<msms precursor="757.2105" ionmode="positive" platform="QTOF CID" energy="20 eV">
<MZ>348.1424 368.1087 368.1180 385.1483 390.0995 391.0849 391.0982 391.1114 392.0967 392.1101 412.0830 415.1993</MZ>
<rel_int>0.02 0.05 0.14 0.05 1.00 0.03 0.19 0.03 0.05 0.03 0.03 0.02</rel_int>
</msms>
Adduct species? [2M+Na]+. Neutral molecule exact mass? 367.1090. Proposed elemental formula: C17H21NO6S.
